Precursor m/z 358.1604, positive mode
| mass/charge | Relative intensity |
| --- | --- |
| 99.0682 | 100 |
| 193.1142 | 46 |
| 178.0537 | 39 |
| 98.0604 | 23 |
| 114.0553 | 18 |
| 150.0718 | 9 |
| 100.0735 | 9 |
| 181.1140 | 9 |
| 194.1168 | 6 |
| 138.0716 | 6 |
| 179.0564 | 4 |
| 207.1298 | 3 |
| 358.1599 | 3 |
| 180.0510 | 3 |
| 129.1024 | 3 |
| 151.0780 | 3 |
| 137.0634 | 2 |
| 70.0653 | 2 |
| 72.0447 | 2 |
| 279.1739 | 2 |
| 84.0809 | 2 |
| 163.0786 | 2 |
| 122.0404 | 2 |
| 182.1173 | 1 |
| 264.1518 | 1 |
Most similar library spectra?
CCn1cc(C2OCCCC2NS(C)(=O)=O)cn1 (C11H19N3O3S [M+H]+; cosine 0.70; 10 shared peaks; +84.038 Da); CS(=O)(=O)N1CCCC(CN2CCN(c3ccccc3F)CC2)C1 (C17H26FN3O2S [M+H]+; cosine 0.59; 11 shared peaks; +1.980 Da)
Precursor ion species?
[M+H]+
Identify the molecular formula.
C16H24FN3O3S
Parent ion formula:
C16H25FN3O3S+
Structure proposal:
S(C)(=O)(=O)C(C)C(=O)NCCN1CCN(c2ccc(F)cc2)CC1
Which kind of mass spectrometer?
Bruker timsTOF Pro 2
Collision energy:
40 eV
CCS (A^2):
181.8
